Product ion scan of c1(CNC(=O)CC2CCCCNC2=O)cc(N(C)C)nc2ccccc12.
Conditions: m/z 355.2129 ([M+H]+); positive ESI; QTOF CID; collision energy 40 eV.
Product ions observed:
High (over 30%):
126.091; 154.087; 202.134
Mid (5 to 30%):
83.086; 185.108
Low (up to 5%):
81.072; 82.067; 96.082; 98.094; 142.066; 143.072; 157.090; 186.106; 201.132; 355.218
